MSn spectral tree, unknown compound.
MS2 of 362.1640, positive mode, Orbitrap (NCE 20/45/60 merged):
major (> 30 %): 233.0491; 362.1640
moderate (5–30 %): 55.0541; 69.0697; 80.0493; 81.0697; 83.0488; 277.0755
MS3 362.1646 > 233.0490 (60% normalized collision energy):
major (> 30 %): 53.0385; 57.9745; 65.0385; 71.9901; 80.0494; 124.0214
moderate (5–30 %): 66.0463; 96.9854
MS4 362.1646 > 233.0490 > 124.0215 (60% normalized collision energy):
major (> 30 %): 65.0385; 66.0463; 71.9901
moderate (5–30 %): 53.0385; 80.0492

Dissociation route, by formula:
C17H24N5O2S+ -(C7H15NO)-> C10H9N4OS+
1. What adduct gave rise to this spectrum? [M+H]+
2. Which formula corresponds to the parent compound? C17H23N5O2S
3. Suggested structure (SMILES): O=C(CC1CCN(c2nnc(-c3ccon3)s2)CC1)NC1CCCC1
